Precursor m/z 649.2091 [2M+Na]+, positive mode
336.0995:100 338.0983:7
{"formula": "C13H19N3O4S", "instrument": "Bruker timsTOF Pro 2", "collision_energy": "40 eV", "ccs": "239.9"}
